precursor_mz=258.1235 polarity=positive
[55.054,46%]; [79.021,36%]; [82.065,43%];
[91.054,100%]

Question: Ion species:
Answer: [M+H-H2O]+
Question: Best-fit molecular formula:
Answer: C14H17N3O3
Question: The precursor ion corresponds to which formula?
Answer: C14H16N3O2+
Question: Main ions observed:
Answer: 91.054 C7H7+, 82.065 C5H8N+, 55.054 C4H7+
Question: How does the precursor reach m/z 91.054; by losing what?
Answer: C7H9N3O2
Question: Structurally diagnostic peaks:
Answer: 91.054 = benzyl/tropylium
Question: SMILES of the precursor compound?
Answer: NC(=O)C1CCC2CN1C(=O)N2OCc1ccccc1
Question: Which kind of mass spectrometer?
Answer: Orbitrap ID-X
Question: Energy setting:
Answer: NCE 60
